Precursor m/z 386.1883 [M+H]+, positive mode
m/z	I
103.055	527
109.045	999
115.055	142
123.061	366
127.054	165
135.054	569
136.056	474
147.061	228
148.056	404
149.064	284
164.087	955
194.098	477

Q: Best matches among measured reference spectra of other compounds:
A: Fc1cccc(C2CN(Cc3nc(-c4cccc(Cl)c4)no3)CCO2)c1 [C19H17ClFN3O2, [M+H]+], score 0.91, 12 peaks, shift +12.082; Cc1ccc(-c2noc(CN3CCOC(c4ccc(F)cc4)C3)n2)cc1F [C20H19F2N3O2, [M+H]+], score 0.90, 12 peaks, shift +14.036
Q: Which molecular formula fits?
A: C21H24FN3O3
Q: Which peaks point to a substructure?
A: 109.045 = fluorobenzyl
Q: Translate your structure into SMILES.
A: CNC(=O)C(NC(=O)CN1CCOC(c2cccc(F)c2)C1)c1ccccc1
Q: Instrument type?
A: Bruker timsTOF Pro 2
Q: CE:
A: 60 eV
Q: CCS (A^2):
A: 199.9
